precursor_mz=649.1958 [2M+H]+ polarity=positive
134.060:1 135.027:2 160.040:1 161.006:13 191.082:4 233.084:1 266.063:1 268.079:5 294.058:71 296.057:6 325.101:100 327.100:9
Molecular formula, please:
C18H16N2O2S
Main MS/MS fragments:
325.101 C18H17N2O2S+; 294.058 C17H12NO2S+; 191.082 C10H11N2O2+; 161.006 C9H5OS+
functional_groups:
amide; benzene ring; thiophene
Proper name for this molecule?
N-[2-methyl-5-(methylcarbamoyl)phenyl]-1-benzothiophene-3-carboxamide
2D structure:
CNC(=O)c1ccc(C)c(NC(=O)c2csc3ccccc23)c1
Instrument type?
Bruker timsTOF Pro 2
Energy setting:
20/40/60 eV combined
CCS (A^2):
242.7
